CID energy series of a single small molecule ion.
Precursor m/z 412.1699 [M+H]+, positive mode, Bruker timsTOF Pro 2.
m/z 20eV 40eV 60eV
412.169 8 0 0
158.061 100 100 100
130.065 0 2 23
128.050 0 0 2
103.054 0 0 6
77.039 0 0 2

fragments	158.061 C10H8NO+; 130.065 C9H8N+
formula	C22H25N3O3S
smiles	Cc1ccc(S(=O)(=O)N2CCCN(C(=O)c3cn(C)c4ccccc34)CC2)cc1
